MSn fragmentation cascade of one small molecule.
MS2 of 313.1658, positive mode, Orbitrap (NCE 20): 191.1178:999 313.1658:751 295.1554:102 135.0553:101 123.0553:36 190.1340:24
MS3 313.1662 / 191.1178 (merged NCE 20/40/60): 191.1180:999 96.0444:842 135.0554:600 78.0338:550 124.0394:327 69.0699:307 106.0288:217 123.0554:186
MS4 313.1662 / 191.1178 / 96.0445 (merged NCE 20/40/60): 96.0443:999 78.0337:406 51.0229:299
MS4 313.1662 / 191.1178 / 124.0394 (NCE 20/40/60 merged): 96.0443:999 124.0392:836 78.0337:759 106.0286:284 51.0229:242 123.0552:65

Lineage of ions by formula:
C17H21N4O2+, minus C6H6N2O gives C11H15N2O+, minus C6H9N gives C5H6NO+
Fragmented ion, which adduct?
[M+H]+
What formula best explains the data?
C17H20N4O2
Structure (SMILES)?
O=C(NCCCCCNC(=O)c1ccccn1)c1ccccn1
